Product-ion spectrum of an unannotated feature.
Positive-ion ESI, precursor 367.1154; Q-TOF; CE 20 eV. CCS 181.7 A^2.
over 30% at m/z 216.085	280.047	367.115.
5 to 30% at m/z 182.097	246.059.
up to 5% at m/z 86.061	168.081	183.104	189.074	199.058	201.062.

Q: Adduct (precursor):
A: [M+H]+
Q: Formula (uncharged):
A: C17H22N2O3S2
Q: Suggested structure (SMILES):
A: N(c1cc(CN2CCOCC2)ccc1C)S(=O)(=O)c1ccc(C)s1
